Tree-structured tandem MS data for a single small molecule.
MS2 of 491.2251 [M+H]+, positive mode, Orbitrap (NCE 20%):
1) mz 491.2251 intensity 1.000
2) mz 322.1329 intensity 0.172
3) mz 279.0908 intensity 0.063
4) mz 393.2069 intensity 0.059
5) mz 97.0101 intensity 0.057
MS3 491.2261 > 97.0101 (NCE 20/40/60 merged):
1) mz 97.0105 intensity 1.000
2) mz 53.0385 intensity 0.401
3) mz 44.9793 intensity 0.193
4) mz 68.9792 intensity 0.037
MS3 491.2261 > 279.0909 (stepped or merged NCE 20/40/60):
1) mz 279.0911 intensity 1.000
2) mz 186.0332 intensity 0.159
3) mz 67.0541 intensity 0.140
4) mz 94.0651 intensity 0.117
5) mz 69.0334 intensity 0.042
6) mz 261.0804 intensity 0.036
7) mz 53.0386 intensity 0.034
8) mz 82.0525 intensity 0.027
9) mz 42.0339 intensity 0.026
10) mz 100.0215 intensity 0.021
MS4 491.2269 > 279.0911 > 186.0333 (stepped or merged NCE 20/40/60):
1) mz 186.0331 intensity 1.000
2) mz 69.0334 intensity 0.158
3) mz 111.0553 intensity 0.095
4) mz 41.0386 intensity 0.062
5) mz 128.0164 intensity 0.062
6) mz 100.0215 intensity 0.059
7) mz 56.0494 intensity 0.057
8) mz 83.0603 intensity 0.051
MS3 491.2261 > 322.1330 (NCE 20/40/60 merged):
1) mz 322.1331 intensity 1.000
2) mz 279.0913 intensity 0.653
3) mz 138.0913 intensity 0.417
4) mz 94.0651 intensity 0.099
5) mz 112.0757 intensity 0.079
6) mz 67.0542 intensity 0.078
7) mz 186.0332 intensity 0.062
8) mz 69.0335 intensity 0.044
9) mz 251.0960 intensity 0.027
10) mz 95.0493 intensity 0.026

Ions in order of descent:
C23H35N6O2S2+ -(C18H30N6O2S)-> C5H5S+
C23H35N6O2S2+ -(C11H20N2S)-> C12H15N4O2S+
C23H35N6O2S2+ -(C9H15NS)-> C14H20N5O2S+
{"formula": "C23H34N6O2S2", "smiles": "N(CCN(CCCC)Cc1cccs1)C(=O)C1CCCN(c2nnc(N3CCCC3=O)s2)C1"}
